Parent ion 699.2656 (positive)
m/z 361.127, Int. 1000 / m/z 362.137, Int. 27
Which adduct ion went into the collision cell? [2M+Na]+. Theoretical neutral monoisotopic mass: 338.1379. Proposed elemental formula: C18H18N4O3. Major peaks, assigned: 361.127 C18H18N4NaO3+. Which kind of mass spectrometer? Bruker timsTOF Pro 2. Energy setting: 40 eV. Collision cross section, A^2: 256.1.
